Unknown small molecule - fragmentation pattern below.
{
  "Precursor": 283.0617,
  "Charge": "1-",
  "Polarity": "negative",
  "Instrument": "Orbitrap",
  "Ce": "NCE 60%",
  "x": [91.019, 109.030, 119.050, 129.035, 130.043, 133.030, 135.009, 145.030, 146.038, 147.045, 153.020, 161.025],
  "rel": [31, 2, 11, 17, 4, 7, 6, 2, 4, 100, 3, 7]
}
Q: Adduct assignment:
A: [M-H]-
Q: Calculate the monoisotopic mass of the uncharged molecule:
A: 284.0685
Q: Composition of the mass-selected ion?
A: C16H11O5-
Q: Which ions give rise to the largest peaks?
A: 147.045 C9H7O2-; 133.030 C8H5O2-; 129.035 C9H5O-; 119.050 C8H7O-; 91.019 C6H3O-
Q: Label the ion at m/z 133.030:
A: C8H5O2-
Q: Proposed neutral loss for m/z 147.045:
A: C7H4O3
Q: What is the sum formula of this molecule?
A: C16H12O5
Q: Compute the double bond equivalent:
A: 11
Q: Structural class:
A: Homoisoflavonoids
Q: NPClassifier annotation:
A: Shikimates and Phenylpropanoids > Flavonoids
Q: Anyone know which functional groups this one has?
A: ketone; phenol; benzene ring
Q: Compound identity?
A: Sappanone a
Q: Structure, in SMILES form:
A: O=C1C(=Cc2ccc(O)c(O)c2)COc2cc(O)ccc21
Q: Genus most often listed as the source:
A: Biancaea
